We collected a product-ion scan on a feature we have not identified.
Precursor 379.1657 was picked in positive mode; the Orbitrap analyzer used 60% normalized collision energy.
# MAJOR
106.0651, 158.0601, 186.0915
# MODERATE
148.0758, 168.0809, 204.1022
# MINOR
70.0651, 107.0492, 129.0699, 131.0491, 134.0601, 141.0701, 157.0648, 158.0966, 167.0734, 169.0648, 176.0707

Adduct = [M+H]+
Formula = C22H22N2O4
Groups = lactone, amide, benzene ring, piperidine
Smiles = CC(=O)Nc1ccc(CC(=O)N2CCCC3(C2)OC(=O)c2ccccc23)cc1
